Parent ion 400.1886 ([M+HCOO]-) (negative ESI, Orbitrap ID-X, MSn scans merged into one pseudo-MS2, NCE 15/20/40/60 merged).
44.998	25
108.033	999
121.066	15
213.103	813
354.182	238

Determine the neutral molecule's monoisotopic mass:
355.1896
Molecular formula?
C20H25N3O3
What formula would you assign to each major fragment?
354.182 C20H24N3O3-; 213.103 C13H13N2O-; 108.033 C5H4N2O-
NEUTRAL_LOSSES:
CH2O2 (formic acid from the adduct) to 354.182
Proposed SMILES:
C1CC(C)(NC(=O)Nc2ccc(Oc3cccc(C)c3C)nc2)CCO1
